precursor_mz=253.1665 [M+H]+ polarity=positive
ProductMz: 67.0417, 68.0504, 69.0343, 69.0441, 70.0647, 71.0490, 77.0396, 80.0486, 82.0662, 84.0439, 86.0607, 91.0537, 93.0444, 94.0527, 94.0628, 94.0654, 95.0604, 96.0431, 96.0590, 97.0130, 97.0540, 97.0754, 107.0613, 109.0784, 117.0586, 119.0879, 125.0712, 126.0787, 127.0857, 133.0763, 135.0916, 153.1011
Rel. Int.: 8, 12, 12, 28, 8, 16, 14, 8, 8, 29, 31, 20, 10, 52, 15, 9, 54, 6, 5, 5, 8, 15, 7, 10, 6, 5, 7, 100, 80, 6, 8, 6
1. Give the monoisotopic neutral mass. 252.1586
2. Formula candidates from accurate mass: C9H21FN4O3 (-2.2 ppm), C12H20N4O2 (+2.4 ppm), C11H25ClN2O2 (-4.9 ppm), C11H24O6 (+7.7 ppm); 6 CHNOPSFCl formulas within 10 ppm
3. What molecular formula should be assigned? C12H20N4O2
4. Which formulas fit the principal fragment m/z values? 94.0527 C5H6N2+; 86.0607 C4H8NO+; 84.0439 C4H6NO+
5. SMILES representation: C1(NC2COCC2n2ccnn2)CC(OCC)C1
6. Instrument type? Bruker timsTOF Pro 2
7. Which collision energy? 40 eV
8. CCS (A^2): 155.3
